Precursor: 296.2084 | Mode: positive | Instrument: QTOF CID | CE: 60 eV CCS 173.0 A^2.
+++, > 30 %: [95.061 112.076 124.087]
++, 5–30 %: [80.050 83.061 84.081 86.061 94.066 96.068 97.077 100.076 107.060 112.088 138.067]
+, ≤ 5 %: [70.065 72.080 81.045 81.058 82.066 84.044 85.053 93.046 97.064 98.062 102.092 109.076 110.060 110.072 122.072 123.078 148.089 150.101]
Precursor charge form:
[M+H]+
Theoretical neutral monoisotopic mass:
295.2008
Propose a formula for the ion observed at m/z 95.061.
C5H7N2+
Candidate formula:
C14H25N5O2
rdbe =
5
What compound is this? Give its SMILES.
Cc1cc(NC(=O)CN2CCOC(CN(C)C)C2)n(C)n1
